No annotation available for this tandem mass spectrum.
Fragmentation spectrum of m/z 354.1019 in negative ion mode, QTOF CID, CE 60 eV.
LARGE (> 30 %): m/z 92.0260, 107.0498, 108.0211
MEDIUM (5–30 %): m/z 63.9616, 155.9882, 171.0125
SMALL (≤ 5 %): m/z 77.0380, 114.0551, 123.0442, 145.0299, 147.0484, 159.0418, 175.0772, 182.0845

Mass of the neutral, [M-H]- basis: 354.1019 + 1.0073 = 355.1092 Da
Formula: C16H21NO6S, +0.6 ppm, RDBE 7 (one of 83 candidates at 10 ppm).
Working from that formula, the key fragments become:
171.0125 C7H7O3S-, loss of C9H13NO3
155.9882 C6H4O3S-, loss of C10H16NO3
108.0211 C6H4O2-, loss of C10H16NO4S
107.0498 C7H7O-, loss of C9H13NO5S
92.0260 C6H4O-, loss of C10H16NO5S
Give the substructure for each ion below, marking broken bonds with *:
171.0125 *S(=O)(=O)c1ccc(OC)cc1
155.9882 *Oc1ccc(S(*)(=O)=O)cc1
107.0498 *c1ccc(OC)cc1
92.0260 *Oc1ccc(*)cc1
So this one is 1-[3-(4-methoxybenzenesulfonyl)-2-methylpropanoyl]pyrrolidine-2-carboxylic acid, C16H21NO6S, with SMILES O=C(C(C)CS(=O)(=O)c1ccc(OC)cc1)N1CCCC1C(=O)O.
